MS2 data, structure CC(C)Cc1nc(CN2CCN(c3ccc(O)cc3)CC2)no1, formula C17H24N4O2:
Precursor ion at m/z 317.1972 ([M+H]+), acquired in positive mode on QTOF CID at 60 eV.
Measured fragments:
intense (over 30%): 120.0447 [C7H6NO+], 93.0338 [C6H5O+] | moderate (5 to 30%): 176.0947 [C10H12N2O+], 175.0870 [C10H11N2O+], 161.0716 [C9H9N2O+], 148.0763 [C9H10NO+], 134.0596 [C8H8NO+], 133.0524, 107.0493 [C7H7O+], 70.0654 [C4H8N+], 65.0390 [C5H5+]
